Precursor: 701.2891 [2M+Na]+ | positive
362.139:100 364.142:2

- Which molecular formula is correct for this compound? C18H18FN5O
- Which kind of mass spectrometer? Bruker timsTOF Pro 2
- CE: 20 eV
- CCS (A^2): 263.6
